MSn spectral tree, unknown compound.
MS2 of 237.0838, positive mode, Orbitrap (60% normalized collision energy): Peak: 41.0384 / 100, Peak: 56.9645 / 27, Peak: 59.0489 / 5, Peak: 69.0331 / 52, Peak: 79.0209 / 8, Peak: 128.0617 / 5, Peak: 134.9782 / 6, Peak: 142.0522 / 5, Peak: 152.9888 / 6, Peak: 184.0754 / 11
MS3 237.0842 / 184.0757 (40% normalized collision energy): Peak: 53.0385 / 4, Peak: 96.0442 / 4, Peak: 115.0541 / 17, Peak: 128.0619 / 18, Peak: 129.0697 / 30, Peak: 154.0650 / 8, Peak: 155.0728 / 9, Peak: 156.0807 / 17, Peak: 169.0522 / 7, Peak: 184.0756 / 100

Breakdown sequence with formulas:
C9H12F3N2O2+, minus F2HN gives C9H11FNO2+
ADDUCT	[M+H]+
FORMULA	C9H11F3N2O2
SMILES	Cc1cc(C(F)(F)F)nn1CC(C)C(=O)O
